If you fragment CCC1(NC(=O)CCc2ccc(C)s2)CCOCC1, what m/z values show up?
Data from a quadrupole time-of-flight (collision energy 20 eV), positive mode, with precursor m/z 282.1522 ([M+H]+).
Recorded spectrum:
strong (>30%): 111.027 153.038 170.064
medium (5-30%): 113.097
weak (<5%): 95.086 282.153
